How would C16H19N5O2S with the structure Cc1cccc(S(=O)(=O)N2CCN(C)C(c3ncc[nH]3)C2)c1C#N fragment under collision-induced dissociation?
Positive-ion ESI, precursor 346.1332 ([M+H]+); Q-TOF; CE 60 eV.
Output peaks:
# large (30-100%)
97.077
# medium (5-30%)
82.053	96.069	69.046
# small (0-5%)
130.066	81.045	182.084	171.093	198.102	95.061	122.072
